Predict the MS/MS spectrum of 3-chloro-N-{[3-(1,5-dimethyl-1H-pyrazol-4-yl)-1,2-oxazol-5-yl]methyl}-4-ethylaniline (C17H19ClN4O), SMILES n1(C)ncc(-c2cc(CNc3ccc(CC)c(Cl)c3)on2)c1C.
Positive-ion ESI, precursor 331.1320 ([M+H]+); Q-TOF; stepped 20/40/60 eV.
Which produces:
95.0621; 41 / 96.0692; 80 / 119.0630; 37 / 120.0587; 25 / 121.0754; 55 / 122.0726; 194 / 133.0664; 27 / 134.0718; 43 / 136.0879; 111 / 140.0271; 329 / 148.0878; 158 / 153.0348; 116 / 155.0505; 93 / 164.0827; 20 / 168.0584; 505 / 176.0828; 123 / 177.0904; 230 / 331.1334; 1000
CCS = 188.7
